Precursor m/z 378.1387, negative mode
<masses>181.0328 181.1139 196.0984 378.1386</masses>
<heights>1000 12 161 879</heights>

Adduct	[M-H]-
Candidate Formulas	C16H26FNO6S (-1.3 ppm), C19H25NO5S (+1.7 ppm), C14H26ClN5O3S (+3.9 ppm), C9H27Cl2N9OS (+6.2 ppm), C13H23F2N7S2 (+9.3 ppm); 91 CHNOPSFCl formulas within 10 ppm
Formula	C19H25NO5S
Precursor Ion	C19H24NO5S-
Smiles	CC1(C(=O)O)CCN(C(=O)CCS(=O)(=O)c2ccc3c(c2)CCC3)CC1
Instrument	Bruker timsTOF Pro 2
Collision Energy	20 eV
Ccs	181.4
